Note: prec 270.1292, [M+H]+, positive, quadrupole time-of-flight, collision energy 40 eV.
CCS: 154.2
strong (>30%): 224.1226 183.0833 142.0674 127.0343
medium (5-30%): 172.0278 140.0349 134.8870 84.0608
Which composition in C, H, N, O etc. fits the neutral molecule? C14H17F2NO2. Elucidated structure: CC(C)(O)C(=O)N1CCC(c2c(F)cccc2F)C1.
